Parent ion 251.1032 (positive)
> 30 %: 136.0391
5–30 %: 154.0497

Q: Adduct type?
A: [M+H]+
Q: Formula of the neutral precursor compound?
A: C12H14N2O4
Q: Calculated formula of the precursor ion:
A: C12H15N2O4+
Q: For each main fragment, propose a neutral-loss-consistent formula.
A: 136.0391 C7H6NO2+
Q: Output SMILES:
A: COc1ncccc1C(=O)N1CCC(C(=O)O)C1
Q: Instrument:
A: Orbitrap ID-X
Q: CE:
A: NCE 30
